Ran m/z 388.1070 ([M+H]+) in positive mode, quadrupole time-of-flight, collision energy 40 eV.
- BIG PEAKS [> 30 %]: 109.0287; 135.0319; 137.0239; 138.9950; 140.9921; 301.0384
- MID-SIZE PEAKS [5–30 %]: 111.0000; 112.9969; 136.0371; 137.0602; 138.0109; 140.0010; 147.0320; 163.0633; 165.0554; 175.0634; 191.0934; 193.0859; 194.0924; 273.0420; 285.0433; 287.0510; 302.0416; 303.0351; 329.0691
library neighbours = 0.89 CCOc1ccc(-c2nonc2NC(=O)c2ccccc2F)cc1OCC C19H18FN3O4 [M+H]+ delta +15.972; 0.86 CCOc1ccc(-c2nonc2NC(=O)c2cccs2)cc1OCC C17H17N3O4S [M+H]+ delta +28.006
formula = C19H18ClN3O4
rdbe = 12
smiles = CCOc1ccc(-c2nonc2NC(=O)c2ccc(Cl)cc2)cc1OCC
